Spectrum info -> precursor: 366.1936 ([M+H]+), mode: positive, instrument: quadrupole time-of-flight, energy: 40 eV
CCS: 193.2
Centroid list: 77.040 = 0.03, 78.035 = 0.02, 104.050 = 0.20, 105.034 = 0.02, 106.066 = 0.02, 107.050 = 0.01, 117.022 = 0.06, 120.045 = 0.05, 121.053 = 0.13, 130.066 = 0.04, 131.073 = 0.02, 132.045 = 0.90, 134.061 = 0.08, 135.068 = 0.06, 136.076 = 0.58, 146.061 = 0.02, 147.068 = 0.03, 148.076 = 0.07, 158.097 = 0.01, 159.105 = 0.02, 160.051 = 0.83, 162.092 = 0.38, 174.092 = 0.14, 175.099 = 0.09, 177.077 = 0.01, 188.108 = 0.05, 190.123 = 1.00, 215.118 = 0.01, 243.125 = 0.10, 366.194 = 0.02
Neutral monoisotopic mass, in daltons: 365.1852
Which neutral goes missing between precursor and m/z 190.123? C8H8N4O
Formula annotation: C20H23N5O2
Which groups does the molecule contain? amide; methoxy; aniline nitrogen; benzene ring; piperidine
Give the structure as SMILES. COc1ccccc1N1CCC(NC(=O)c2ccc3c(c2)nnn3C)CC1
